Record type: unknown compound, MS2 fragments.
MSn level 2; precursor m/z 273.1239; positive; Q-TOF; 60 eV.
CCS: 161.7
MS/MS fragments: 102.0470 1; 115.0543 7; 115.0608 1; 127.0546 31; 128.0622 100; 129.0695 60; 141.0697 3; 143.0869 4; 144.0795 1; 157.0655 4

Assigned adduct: [M+H]+. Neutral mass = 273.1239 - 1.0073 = 272.1166 Da.
Mass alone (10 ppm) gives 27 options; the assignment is C15H16N2O3, error +2.0 ppm, RDBE 9.
Main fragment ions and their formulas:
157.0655 C11H9O+, loss of C4H8N2O2
143.0869 C11H11+, loss of C4H6N2O3
141.0697 C11H9+, loss of C4H8N2O3
129.0695 C10H9+, loss of C5H8N2O3
128.0622 C10H8+, loss of C5H9N2O3
127.0546 C10H7+, loss of C5H10N2O3
115.0543 C9H7+, loss of C6H10N2O3
Which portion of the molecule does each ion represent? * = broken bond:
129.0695 *CC1(*)CCc2ccccc21
128.0622 *CC1(*)CCc2ccccc21
127.0546 *CC1(*)CCc2ccccc21
115.0543 *C1(*)CCc2ccccc21
The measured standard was 2-{2',5'-dioxo-2,3-dihydrospiro[indene-1,3'-pyrrolidin]-1'-yl}-N-methylacetamide (C15H16N2O3), SMILES CNC(=O)CN1C(=O)CC2(CCc3ccccc32)C1=O.
